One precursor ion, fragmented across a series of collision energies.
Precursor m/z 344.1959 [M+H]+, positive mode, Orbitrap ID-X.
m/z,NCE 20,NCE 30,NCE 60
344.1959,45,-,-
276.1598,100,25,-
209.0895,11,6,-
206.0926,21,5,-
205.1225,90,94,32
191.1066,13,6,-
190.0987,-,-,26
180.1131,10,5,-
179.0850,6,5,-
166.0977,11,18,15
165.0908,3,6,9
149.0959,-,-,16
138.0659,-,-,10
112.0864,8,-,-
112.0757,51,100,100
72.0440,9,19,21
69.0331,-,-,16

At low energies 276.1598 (C16H22NO3+) dominates the spectrum; 112.0757 (C6H10NO+) does so at high energies.
1. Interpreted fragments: 276.1598 C16H22NO3+, 206.0926 C10H12N3O2+, 205.1225 C13H17O2+, 191.1066 C12H15O2+, 180.1131 C9H14N3O+, 166.0977 C8H12N3O+, 149.0959 C10H13O+, 138.0659 C6H8N3O+
2. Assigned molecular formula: C19H25N3O3
3. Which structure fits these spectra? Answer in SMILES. Cc1c(C)c(O)c(C)c2c1OC(C)(C(=O)NCCn1cccn1)CC2
